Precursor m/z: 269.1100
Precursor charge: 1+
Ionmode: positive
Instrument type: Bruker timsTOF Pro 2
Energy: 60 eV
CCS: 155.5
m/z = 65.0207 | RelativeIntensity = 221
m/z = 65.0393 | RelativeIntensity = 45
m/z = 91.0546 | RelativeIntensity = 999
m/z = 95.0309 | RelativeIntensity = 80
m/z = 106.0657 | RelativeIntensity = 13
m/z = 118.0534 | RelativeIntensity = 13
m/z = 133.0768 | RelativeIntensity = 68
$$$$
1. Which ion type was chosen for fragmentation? [M+H]+
2. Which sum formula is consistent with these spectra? C13H14F2N2O2
3. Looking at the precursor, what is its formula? C13H15F2N2O2+
4. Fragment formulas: 133.0768 C5H10FN2O+, 95.0309 C3H5F2O+, 91.0546 C7H7+, 65.0393 C2H6FO+, 65.0207 C2H3F2+
5. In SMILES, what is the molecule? Cc1ccc(-c2noc(CCOCC(F)F)n2)cc1
